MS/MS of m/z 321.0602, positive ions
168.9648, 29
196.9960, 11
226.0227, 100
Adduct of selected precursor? [M+H]+
Formula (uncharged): C15H17BrN2O
Exercise: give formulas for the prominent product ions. 226.0227 C10H13BrN+; 196.9960 C9H10Br+; 168.9648 C7H6Br+
In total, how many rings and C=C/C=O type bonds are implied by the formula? 8
Propose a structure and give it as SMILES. CC(CNCc1ccc(Br)cc1)Oc1ccccn1
Instrument: Orbitrap ID-X
CE: NCE 20%
